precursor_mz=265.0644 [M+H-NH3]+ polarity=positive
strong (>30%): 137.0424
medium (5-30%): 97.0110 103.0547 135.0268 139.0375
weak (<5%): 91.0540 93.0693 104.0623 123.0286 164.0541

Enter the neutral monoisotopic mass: 281.0834. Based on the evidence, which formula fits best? C12H15N3O3S. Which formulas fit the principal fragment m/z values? 137.0424 C8H9S+; 135.0268 C8H7S+; 97.0110 C5H5S+. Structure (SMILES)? NC(=O)C(NC(=O)C1CCCc2sccc21)C(N)=O. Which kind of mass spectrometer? Bruker timsTOF Pro 2. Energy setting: 40 eV. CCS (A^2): 155.8.
